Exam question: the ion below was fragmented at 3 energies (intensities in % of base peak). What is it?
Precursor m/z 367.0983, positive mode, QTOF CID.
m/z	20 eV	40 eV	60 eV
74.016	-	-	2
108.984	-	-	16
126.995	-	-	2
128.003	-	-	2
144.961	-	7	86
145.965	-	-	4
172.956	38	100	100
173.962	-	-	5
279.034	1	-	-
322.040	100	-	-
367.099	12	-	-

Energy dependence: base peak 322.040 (C16H14Cl2NO2+) at low CE -> 172.956 (C7H3Cl2O+) at high CE.
{"adduct": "[M+H]+", "fragments": "322.040 C16H14Cl2NO2+, 172.956 C7H3Cl2O+, 144.961 C6H3Cl2+, 108.984 C6H2Cl+", "formula": "C18H20Cl2N2O2", "smiles": "COc1cccc(C(CNC(=O)c2cc(Cl)ccc2Cl)N(C)C)c1"}
